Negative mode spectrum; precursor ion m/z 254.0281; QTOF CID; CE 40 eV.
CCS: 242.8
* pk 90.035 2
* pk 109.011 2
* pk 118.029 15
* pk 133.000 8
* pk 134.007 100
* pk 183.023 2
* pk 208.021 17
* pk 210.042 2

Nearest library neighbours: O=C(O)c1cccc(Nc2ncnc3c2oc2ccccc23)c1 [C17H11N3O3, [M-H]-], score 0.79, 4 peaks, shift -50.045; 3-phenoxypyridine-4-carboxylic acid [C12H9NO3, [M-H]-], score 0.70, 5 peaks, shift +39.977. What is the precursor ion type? [M-H]-. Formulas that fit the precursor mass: C14H9NO2S (-0.1 ppm), C9H12F3NS2 (-3.7 ppm), C5H9F4NO6 (-4.8 ppm), C7H14NO5PS (+9.2 ppm); 27 CHNOPSFCl formulas within 10 ppm. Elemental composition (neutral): C14H9NO2S. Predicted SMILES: c1ccc(C(=O)O)c(Sc2ccccc2C#N)c1.
